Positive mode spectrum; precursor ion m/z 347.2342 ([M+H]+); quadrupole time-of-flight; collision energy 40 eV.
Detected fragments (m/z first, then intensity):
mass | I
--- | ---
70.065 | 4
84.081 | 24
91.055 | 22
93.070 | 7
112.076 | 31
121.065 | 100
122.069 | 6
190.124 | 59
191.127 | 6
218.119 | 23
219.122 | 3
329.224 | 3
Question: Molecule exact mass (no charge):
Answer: 346.2256
Question: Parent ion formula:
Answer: C20H31N2O3+
Question: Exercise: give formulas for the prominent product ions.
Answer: 218.119 C13H16NO2+, 190.124 C12H16NO+, 121.065 C8H9O+, 112.076 C6H10NO+, 93.070 C7H9+, 91.055 C7H7+, 84.081 C5H10N+, 70.065 C4H8N+
Question: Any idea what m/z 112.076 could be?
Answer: C6H10NO+
Question: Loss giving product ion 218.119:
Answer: C7H15NO
Question: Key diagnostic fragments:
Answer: 91.055 = benzyl/tropylium, 70.065 = pyrrolinium (proline/pyrrolidine immonium)
Question: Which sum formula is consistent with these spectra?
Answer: C20H30N2O3
Question: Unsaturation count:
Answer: 7
Question: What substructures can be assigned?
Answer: amide, alcohol, secondary amine, benzene ring, pyrrolidine
Question: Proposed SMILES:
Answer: O=C(COc1ccccc1CNCC1(O)CCCCC1)N1CCCC1
